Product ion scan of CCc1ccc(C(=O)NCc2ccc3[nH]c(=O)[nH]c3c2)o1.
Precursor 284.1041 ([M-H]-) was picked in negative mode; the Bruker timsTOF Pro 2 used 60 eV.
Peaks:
s (above 30% of base peak): [117.045 [C7H5N2-]]
m (5-30%): [95.051 [C6H7O-] 133.043 145.039 [C8H5N2O-]]
Ion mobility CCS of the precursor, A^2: 178.4
